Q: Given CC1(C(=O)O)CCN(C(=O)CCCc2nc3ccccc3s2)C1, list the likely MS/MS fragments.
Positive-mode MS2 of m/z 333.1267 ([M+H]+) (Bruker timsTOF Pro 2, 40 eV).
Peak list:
204.0487 67 C11H10NOS+
176.0538 100 C10H10NS+
162.0381 13 C9H8NS+
148.0226 5 C8H6NS+
130.0872 4 C6H12NO2+
112.0765 2 C6H10NO+
84.0812 5 C5H10N+
CCS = 176.8
